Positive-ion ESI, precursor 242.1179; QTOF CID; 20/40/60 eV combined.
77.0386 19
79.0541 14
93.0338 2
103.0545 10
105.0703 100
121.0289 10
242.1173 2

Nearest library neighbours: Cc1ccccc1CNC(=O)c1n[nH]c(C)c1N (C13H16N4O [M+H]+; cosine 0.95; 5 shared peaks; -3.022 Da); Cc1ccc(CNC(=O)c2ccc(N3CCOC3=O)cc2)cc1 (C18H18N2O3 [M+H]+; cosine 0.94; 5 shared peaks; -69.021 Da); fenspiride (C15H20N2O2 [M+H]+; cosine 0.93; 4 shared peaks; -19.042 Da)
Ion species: [M+H]+
Formulas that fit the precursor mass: C7H17ClFN5O (+0.2 ppm), C15H15NO2 (+1.4 ppm), C10H16ClN5 (+5.0 ppm), C10H15F4NO (+6.8 ppm), C9H17F2NO4 (-8.0 ppm); 14 CHNOPSFCl formulas within 10 ppm
Provide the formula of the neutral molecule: C15H15NO2
Give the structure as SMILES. Cc1ccc(CNC(=O)c2cccc(O)c2)cc1
